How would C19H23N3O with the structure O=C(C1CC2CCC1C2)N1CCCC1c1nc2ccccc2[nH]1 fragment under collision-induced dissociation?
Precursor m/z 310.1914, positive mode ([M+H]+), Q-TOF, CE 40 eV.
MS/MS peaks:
119.061 (100, C7H7N2+), 95.086 (89, C7H11+), 171.092 (48, C11H11N2+), 188.119 (16, C11H14N3+), 70.065 (12, C4H8N+), 67.054 (4, C5H7+), 156.069 (4, C10H8N2+), 123.081 (4, C8H11O+)
